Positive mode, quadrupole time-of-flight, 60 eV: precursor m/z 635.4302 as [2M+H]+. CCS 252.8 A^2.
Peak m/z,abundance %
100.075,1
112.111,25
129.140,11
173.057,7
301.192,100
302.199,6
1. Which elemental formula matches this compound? C18H27N3O2
2. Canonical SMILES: COc1cccc2c1CCC2(N)C(=O)NCC1(C)CCNCC1
